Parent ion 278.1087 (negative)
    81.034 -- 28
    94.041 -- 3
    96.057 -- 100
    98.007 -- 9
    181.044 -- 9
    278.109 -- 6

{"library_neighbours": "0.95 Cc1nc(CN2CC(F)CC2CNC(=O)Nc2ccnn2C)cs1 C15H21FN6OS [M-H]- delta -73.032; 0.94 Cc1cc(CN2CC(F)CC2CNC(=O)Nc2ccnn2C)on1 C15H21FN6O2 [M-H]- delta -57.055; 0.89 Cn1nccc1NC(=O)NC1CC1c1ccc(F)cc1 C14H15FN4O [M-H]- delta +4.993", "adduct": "[M-H]-", "candidate_formulas": "C9H18FN5O2S (-2.0 ppm), C12H17N5OS (+2.1 ppm), C9H15F6N3 (-3.7 ppm), C8H17N5O6 (-6.8 ppm), C14H18ClN3O (+7.7 ppm); 21 CHNOPSFCl formulas within 10 ppm", "formula": "C12H17N5OS", "groups": "urea, pyrazole, thiazole", "name": "1-[1-(4-methyl-1,3-thiazol-2-yl)propyl]-3-(1-methyl-1H-pyrazol-5-yl)urea", "smiles": "c1(C(CC)NC(=O)Nc2ccnn2C)nc(C)cs1", "instrument": "Bruker timsTOF Pro 2", "collision_energy": "20/40/60 eV combined", "ccs": "172.1"}
